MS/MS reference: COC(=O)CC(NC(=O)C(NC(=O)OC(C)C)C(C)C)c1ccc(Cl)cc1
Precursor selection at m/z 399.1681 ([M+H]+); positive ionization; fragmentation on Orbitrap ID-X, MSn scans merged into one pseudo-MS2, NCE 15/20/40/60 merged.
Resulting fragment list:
55.0542 [0.51](C4H7+) 72.0806 [0.55](C4H10N+) 91.0541 [0.22](C7H7+) 98.0599 [0.35](C5H8NO+) 116.0705 [0.91](C5H10NO2+) 117.1021 [0.12](C5H13N2O+) 144.0655 [0.29](C6H10NO3+) 155.0256 [1.00](C8H8ClO+) 186.1125 [0.16](C9H16NO3+) 197.0363 [0.21](C10H10ClO2+) 214.0631 [0.36](C10H13ClNO2+) 313.1315 [0.20](C15H22ClN2O3+)
